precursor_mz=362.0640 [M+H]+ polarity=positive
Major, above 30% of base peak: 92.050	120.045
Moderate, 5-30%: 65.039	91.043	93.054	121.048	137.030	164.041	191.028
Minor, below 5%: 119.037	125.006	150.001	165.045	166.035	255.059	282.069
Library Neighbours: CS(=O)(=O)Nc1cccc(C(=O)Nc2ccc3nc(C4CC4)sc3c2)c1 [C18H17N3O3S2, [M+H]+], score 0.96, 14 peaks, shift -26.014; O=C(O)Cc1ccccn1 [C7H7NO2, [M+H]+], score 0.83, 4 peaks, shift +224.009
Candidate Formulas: C11H10F3N7O2S (-0.4 ppm), C16H15N3O3S2 (+3.4 ppm), C21H7N5O2 (-9.0 ppm); 128 CHNOPSFCl formulas within 10 ppm
Formula: C16H15N3O3S2
Precursor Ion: C16H16N3O3S2+
Smiles: Cc1nc2ccc(NC(=O)c3cccc(NS(C)(=O)=O)c3)cc2s1
Name: 3-methanesulfonamido-N-(2-methyl-1,3-benzothiazol-6-yl)benzamide
Instrument: Bruker timsTOF Pro 2
Collision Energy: 60 eV
Ccs: 191.8
